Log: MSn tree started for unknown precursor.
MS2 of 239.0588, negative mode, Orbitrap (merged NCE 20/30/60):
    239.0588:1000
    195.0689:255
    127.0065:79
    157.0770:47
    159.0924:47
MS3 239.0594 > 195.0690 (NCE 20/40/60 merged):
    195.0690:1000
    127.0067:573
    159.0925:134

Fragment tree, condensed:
C11H12ClN2O2- -(CO2)-> C10H12ClN2-
Adduct:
[M-H]-
Neutral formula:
C11H13ClN2O2
Putative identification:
1-(5-chloropyridin-2-yl)piperidine-4-carboxylic acid
Q: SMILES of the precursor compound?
O=C(O)C1CCN(c2ccc(Cl)cn2)CC1
